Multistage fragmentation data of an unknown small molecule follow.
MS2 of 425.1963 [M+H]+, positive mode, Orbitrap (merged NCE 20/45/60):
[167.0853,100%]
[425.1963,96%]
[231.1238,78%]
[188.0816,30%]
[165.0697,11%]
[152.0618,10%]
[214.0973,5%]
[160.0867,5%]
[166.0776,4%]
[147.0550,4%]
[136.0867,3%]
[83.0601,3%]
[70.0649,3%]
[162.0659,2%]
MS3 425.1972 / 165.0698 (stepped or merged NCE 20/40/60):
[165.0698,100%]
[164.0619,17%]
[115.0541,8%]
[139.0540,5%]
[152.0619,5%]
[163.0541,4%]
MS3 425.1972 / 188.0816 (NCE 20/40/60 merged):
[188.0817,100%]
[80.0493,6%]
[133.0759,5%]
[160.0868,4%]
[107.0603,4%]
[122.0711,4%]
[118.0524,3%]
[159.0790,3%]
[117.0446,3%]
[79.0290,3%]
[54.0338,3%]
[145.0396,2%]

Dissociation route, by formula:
C26H25N4O2+, minus C13H16N4O2 gives C13H9+
C26H25N4O2+, minus C16H15NO gives C10H10N3O+
State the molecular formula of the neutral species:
C26H24N4O2
Putative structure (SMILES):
O=C(C(c1ccccc1)c1ccccc1)N1CCN(c2ccc(-c3ccco3)nn2)CC1
